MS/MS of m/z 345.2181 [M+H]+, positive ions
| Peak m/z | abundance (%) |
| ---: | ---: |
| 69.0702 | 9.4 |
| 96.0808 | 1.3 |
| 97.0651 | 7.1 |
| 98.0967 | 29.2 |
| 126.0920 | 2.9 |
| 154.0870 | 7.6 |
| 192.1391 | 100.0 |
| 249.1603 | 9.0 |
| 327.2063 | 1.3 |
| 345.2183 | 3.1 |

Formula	C20H28N2O3
Precursor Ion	C20H29N2O3+
Fragments	249.1603 C14H21N2O2+, 192.1391 C12H18NO+, 154.0870 C8H12NO2+, 98.0967 C6H12N+, 69.0702 C5H9+
Smiles	O=C(NCC(=O)N1CCC(COc2ccccc2)CC1)C1CCCC1
Instrument	Bruker timsTOF Pro 2
Collision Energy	20/40/60 eV combined
Ccs	190.5
